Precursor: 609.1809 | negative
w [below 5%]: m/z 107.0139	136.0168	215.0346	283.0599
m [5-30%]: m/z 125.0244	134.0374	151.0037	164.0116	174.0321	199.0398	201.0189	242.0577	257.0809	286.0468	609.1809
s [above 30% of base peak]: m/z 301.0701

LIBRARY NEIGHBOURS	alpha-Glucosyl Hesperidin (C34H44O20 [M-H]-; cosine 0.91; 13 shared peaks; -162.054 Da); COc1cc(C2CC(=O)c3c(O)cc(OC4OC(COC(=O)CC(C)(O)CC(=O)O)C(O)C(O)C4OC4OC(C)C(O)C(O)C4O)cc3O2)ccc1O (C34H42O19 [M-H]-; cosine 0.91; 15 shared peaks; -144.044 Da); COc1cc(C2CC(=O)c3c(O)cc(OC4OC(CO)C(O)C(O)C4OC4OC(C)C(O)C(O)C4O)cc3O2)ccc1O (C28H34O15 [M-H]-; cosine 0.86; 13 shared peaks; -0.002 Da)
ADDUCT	[M-H]-
NEUTRAL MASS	610.1898
CANDIDATE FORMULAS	C21H39FN2O13S2 (+0.7 ppm), C28H34O15 (-2.6 ppm), C38H27FN2O5 (-3.6 ppm); 451 CHNOPSFCl formulas within 5 ppm
FORMULA	C28H34O15
FRAGMENTS	301.0701 C16H13O6-; 286.0468 C15H10O6-; 242.0577 C14H10O4-; 201.0189 C11H5O4-; 174.0321 C10H6O3-; 164.0116 C8H4O4-; 151.0037 C7H3O4-; 134.0374 C8H6O2-
CLASS	Phenylpropanoids and polyketides > Flavonoids > Flavonoid glycosides
NP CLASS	Shikimates and Phenylpropanoids; Flavonoids
GROUPS	ketone, phenol, alcohol, methoxy, glycoside, benzene ring
SMILES	COc1ccc(C2CC(=O)c3c(O)cc(OC4OC(CO)C(O)C(O)C4OC4OC(C)C(O)C(O)C4O)cc3O2)cc1O
NAME	Neohesperidin
INSTRUMENT	Orbitrap ID-X
COLLISION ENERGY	merged NCE 20/45/60
